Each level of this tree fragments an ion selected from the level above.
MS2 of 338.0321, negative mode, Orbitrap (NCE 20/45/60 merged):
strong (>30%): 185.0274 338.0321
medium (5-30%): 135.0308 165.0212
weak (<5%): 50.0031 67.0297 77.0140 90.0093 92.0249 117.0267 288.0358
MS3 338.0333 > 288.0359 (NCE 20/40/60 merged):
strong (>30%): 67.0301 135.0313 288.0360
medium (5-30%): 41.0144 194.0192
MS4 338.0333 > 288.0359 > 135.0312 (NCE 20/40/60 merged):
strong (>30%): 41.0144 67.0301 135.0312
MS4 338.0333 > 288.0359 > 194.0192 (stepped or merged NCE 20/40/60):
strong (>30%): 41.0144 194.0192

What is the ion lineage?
C13H7F3N5OS- -(CF2)-> C12H7FN5OS- -(C4H2N2O)-> C8H5FN3S-
ADDUCT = [M-H]-
FORMULA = C13H8F3N5OS
SMILES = O=C(Nc1nc(-c2ccc(F)cc2)ns1)c1ccn(C(F)F)n1
